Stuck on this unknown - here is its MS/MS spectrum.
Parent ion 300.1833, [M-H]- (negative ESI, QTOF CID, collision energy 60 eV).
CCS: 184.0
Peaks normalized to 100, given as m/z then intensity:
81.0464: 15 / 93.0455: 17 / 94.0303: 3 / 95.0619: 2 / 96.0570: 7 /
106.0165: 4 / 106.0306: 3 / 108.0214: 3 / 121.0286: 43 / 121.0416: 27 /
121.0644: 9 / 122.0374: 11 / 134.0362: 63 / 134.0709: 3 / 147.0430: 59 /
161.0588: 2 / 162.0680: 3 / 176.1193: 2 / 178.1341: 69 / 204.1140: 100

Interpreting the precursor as [M-H]- gives M = 300.1833 + 1.0073, i.e. 301.1906 Da.
Formula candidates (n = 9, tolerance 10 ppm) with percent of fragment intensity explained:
C8H25ClFN9 +0.1 ppm, 53%
C16H23N5O +1.0 ppm, 99%
C13H24FN5O2 -2.7 ppm, 47%
C14H28N3O2P -4.4 ppm, 48%
C11H23F4N5 +5.4 ppm, 47%
Fragment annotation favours C16H23N5O, with a +1.0 ppm error and RDBE of 8.
Taking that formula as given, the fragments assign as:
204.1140 C11H14N3O-, loss of C5H8N2
178.1341 C10H16N3-, loss of C6H6N2O
147.0430 C7H5N3O-, loss of C9H17N2
134.0362 C6H4N3O-, loss of C10H18N2
121.0286 C5H3N3O-, loss of C11H19N2
Structure: Cc1nccn1CC(=O)Nc1cc(C2CCCCCC2)[nH]n1 (C16H23N5O).
